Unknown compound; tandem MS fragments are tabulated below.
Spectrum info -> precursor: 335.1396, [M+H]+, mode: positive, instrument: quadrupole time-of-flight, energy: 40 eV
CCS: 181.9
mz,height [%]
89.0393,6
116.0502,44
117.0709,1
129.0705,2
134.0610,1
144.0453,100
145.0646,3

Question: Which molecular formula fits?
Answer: C20H18N2O3
Question: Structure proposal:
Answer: c1ccccc1C1CN(C(=O)c2cccc(CC#N)c2)CC1C(=O)O
Question: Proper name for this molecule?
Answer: rac-(3R,4S)-1-[3-(cyanomethyl)benzoyl]-4-phenylpyrrolidine-3-carboxylic acid
